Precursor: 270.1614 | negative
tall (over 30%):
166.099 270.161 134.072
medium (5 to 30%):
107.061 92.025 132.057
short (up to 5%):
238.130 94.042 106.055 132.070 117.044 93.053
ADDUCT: [M-H]-
NEUTRAL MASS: 271.1685
FORMULA: C16H21N3O
FRAGMENTS: 166.099 C8H12N3O-, 134.072 C7H8N3-, 132.057 C7H6N3-, 107.061 C6H7N2-, 94.042 C4H4N3-, 92.025 C4H2N3-
GROUPS: methoxy, tertiary amine, benzene ring, pyrrolidine, imidazole
SMILES: COC1CC(c2ncc[nH]2)N(CCc2ccccc2)C1
INSTRUMENT: Bruker timsTOF Pro 2
COLLISION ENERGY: 20/40/60 eV combined
CCS: 167.2
